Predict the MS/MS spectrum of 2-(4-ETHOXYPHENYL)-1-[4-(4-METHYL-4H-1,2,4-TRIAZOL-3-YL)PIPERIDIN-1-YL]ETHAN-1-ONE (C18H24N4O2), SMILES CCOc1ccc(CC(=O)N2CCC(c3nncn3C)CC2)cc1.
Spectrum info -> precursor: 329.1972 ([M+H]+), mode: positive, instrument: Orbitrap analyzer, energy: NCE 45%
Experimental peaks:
m/z 311.1868=4 228.1386=5 167.1291=100 165.1135=6 150.1025=4 135.0803=20 107.0490=17 84.0555=2 82.0650=4
